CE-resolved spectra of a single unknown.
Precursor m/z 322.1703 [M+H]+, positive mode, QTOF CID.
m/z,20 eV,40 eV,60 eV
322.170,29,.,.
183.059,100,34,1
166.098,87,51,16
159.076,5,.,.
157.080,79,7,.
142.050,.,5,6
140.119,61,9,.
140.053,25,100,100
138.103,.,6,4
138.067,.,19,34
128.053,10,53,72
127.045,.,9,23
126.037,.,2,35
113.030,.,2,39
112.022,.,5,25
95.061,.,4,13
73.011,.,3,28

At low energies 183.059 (C8H11N2OS+) dominates the spectrum; 140.053 (C7H10NS+) does so at high energies.
Which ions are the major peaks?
183.059 C8H11N2OS+; 166.098 C8H12N3O+; 157.080 C7H13N2S+; 140.119 C7H14N3+; 140.053 C7H10NS+; 138.067 C6H8N3O+; 128.053 C6H10NS+; 127.045 C6H9NS+
Molecular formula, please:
C15H23N5OS
Write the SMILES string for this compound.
CCn1nc(C)c(NC(=O)NCC(C)c2nc(C)cs2)c1C
Identify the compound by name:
3-(1-ethyl-3,5-dimethyl-1H-pyrazol-4-yl)-1-[2-(4-methyl-1,3-thiazol-2-yl)propyl]urea
